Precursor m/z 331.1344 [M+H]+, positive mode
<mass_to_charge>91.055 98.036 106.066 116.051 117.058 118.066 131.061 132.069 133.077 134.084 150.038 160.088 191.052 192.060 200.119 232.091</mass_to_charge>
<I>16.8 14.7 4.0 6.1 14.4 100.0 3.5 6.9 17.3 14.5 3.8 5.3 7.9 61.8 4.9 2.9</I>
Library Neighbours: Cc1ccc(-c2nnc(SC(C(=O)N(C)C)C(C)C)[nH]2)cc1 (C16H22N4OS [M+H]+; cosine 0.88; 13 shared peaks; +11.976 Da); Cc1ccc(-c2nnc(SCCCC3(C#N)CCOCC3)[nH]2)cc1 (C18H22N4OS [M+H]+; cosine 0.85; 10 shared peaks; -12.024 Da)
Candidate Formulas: C16H24Cl2N2O (+1.7 ppm), C15H18N6OS (+2.6 ppm), C16H23FO4S (-9.0 ppm); 62 CHNOPSFCl formulas within 10 ppm
Formula: C15H18N6OS
Precursor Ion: C15H19N6OS+
Fragments: 200.119 C12H14N3+; 192.060 C9H10N3S+; 160.088 C9H10N3+; 98.036 C3H4N3O+; 91.055 C7H7+
Rdbe: 10
Groups: thioether, benzene ring
Smiles: c1cc(C)cc(-c2nnc(SCc3nc(=O)[nH][nH]3)n2CCC)c1
Instrument: Bruker timsTOF Pro 2
Collision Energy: 60 eV
Ccs: 181.4
